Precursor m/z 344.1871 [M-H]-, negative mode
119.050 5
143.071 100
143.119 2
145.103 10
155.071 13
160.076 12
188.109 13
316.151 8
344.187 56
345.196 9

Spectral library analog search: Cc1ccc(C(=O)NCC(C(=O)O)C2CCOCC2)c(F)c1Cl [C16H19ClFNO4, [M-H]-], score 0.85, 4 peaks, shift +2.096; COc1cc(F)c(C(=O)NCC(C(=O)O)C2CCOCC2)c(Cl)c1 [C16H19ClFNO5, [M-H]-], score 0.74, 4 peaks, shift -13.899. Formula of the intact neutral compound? C20H27NO4. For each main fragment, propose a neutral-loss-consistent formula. 188.109 C12H14NO-; 155.071 C8H11O3-; 143.071 C7H11O3-. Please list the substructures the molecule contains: carboxylic acid; amide; benzene ring. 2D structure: Cc1ccccc1C1(C(=O)NCC(C(=O)O)C2CCOCC2)CCC1. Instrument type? Bruker timsTOF Pro 2. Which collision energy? 40 eV. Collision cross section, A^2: 184.3.
